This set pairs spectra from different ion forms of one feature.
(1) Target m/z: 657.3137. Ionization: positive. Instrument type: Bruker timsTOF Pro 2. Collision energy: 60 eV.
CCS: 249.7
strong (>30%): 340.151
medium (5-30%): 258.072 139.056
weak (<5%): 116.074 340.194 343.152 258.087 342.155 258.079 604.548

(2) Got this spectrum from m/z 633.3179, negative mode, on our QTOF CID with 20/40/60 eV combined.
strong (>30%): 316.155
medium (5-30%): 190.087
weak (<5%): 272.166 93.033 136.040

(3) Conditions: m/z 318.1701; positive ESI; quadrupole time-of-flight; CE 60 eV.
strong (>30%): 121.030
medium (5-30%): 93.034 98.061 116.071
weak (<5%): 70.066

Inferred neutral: 317.1622 from 657.3137 as [2M+Na]+, 317.1626 from 633.3179 as [2M-H]-, 317.1628 from 318.1701 as [M+H]+
- Molecular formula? C18H23NO4
- Which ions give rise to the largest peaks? from the [2M-H]- precursor, 316.155 C18H22NO4-; 272.166 C17H22NO2-; 190.087 C11H12NO2-
- Please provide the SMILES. O=C(O)C1CCN(C(=O)c2ccccc2OC2CCCCC2)C1
- Identify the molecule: 1-[2-(cyclohexyloxy)benzoyl]pyrrolidine-3-carboxylic acid
